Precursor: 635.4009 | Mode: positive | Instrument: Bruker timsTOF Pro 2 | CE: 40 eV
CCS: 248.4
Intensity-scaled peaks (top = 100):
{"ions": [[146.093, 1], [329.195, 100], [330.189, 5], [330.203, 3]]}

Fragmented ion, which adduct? [2M+Na]+. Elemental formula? C16H26N4O2. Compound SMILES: CCCN(CC1CCCCO1)C(=O)Nc1cnc(CC)nc1.
